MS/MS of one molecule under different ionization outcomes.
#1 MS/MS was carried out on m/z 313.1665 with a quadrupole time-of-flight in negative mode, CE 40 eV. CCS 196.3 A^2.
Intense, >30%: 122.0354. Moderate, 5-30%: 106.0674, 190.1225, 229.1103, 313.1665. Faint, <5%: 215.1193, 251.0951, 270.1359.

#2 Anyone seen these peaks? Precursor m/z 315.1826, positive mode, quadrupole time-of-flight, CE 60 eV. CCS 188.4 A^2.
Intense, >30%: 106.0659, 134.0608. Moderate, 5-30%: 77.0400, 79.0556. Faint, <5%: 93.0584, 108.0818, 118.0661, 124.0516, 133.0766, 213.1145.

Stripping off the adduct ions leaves 314.1738 from 313.1665 as [M-H]-; 314.1753 from 315.1826 as [M+H]+.
Formula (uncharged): C17H22N4O2
Write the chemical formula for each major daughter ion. from the [M+H]+ precursor, 213.1145 C12H13N4+, 134.0608 C8H8NO+, 118.0661 C8H8N+, 106.0659 C7H8N+, 77.0400 C6H5+
In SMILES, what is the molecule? Cc1cc(NC(=O)c2ccc(NC(=O)CC(C)C)c(C)c2)[nH]n1
